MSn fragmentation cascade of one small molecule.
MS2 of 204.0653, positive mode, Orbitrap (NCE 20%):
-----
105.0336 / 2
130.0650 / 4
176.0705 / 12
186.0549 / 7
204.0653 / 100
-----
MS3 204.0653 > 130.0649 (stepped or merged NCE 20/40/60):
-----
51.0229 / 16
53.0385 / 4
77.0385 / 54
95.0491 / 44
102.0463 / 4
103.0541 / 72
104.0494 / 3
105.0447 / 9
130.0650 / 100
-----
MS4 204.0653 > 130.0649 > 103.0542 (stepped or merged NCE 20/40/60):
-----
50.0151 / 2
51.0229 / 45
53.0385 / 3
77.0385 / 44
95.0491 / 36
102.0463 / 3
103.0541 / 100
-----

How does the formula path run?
C11H10NO3+ -(C2H2O3)-> C9H8N+ -(CHN)-> C8H7+
adduct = [M+H]+
formula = C11H9NO3
smiles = Cc1nc(C(=O)O)c(-c2ccccc2)o1
